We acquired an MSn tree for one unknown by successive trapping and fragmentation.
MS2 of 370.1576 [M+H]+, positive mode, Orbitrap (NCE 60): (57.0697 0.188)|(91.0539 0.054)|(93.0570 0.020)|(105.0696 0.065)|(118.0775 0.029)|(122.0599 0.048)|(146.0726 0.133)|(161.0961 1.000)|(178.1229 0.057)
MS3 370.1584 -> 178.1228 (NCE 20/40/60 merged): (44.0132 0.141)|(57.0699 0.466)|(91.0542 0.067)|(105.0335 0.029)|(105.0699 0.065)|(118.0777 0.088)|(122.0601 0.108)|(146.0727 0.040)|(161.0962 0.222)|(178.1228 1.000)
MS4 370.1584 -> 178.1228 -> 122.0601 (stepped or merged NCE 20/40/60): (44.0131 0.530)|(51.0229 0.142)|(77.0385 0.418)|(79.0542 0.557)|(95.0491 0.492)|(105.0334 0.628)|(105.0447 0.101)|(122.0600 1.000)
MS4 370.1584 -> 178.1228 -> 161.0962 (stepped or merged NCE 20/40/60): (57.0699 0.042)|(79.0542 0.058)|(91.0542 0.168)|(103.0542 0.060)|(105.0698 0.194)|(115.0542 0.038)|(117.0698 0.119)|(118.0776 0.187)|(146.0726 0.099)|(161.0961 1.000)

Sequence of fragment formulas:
C20H24N3O2S+ -(C9H8N2OS)-> C11H16NO+ -(C4H8)-> C7H8NO+
C20H24N3O2S+ -(C9H8N2OS)-> C11H16NO+ -(H3N)-> C11H13O+
{"formula": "C20H23N3O2S", "class": "Benzene and substituted derivatives / N-phenylthioureas", "smiles": "CC(=O)Nc1ccc(NC(=S)NC(=O)c2ccc(C(C)(C)C)cc2)cc1", "name": "Tenovin-1"}
